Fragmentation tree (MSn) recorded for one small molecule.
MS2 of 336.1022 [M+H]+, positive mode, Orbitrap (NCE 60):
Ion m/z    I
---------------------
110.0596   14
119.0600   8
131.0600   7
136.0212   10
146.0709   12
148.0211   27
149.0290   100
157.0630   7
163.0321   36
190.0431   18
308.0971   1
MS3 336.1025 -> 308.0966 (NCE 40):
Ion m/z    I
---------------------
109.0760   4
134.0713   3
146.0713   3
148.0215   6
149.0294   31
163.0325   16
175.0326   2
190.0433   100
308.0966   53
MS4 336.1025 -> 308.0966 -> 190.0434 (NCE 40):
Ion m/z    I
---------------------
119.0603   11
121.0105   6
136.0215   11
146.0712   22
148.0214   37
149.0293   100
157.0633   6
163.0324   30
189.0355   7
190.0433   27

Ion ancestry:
C16H14N7S+ -(N2)-> C16H14N5S+ -(C7H6N2)-> C9H8N3S+
Formula: C16H13N7S
Smiles: Cc1cccnc1Nc1nc(-c2cccc(-n3cnnn3)c2)cs1
